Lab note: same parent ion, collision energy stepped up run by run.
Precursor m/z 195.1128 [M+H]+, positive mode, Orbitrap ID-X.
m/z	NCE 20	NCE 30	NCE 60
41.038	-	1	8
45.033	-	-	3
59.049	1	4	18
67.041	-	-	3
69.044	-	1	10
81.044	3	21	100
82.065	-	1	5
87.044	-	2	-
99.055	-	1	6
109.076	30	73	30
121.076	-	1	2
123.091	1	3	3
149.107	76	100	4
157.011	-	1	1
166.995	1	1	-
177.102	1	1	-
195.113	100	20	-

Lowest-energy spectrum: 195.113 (C10H15N2O2+) on top. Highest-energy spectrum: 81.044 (C4H5N2+) on top.
Question: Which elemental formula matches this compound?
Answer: C10H14N2O2
Question: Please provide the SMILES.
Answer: CC(C)(C(=O)O)n1ccc(C2CC2)n1
